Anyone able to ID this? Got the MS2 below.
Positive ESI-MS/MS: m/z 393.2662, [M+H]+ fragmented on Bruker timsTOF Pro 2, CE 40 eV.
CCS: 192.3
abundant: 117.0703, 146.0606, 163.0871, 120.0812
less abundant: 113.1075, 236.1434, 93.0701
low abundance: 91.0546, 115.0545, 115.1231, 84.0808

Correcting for [M+H]+, the parent compound comes out at 393.2662 - 1.0073 = 392.2589 Da.
For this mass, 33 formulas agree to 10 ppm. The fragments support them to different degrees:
C21H33FN4O2 +0.4 ppm, 97%
C22H37N2O2P -0.9 ppm, 97%
C23H37ClN2O -1.3 ppm, 97%
C24H32N4O +3.3 ppm, 100%
C21H36N4OS -5.2 ppm, 97%
Selected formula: C24H32N4O (error +3.3 ppm, RDBE 11).
Working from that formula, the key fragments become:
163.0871 C9H11N2O+, loss of C15H22N2
146.0606 C9H8NO+, loss of C15H25N3
120.0812 C8H10N+, loss of C16H23N3O
117.0703 C9H9+, loss of C15H24N4O
115.0545 C9H7+, loss of C15H26N4O
113.1075 C6H13N2+, loss of C18H20N2O
93.0701 C7H9+, loss of C17H24N4O
91.0546 C7H7+, loss of C17H26N4O; benzyl/tropylium
Solution: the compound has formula C24H32N4O and SMILES C1CC(NC(=O)NCc2ccc(CN3CCN(CC)CC3)cc2)c2ccccc21.
